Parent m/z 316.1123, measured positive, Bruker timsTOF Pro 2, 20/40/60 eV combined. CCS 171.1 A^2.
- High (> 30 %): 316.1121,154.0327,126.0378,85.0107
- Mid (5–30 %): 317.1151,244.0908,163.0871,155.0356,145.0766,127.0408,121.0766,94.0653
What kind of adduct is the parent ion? [M+H]+
Molecular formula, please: C16H17N3O2S
Putative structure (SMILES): Cc1nc(CC(=O)N2CCC(=O)Nc3ccccc32)c(C)s1
